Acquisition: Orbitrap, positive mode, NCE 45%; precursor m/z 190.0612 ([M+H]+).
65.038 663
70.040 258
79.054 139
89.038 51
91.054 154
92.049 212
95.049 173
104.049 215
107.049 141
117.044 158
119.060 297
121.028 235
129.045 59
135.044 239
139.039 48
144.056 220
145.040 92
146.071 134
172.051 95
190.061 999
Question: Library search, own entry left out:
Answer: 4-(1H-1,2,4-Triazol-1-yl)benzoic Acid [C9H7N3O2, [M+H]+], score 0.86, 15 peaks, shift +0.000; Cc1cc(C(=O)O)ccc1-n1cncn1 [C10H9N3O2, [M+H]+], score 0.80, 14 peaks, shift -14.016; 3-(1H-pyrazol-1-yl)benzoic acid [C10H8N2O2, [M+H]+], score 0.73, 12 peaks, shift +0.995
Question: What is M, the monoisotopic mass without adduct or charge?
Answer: 189.0538
Question: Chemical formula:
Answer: C9H7N3O2
Question: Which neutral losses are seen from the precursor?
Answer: H2O (water) to 172.051, CO2 (carbon dioxide) to 146.071, CH2O2 (formic acid (or H2O + CO)) to 144.056
Question: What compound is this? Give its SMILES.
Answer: O=C(O)c1cccc(-n2cncn2)c1
